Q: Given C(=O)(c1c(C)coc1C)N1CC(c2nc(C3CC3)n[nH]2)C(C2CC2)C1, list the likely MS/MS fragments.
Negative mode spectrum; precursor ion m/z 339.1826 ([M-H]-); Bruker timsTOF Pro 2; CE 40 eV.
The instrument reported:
339.1881:10 276.1496:3 218.1147:2 217.1460:100 188.1194:33 186.1033:28 174.1048:16 172.0872:8
